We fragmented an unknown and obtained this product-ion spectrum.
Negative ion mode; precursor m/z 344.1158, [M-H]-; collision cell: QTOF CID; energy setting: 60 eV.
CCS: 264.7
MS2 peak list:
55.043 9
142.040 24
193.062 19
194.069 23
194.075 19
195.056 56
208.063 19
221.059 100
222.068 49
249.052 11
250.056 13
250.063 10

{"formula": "C19H15N5O2", "smiles": "COc1ccc(-n2c(NC(=O)c3ccncn3)nc3ccccc32)cc1"}
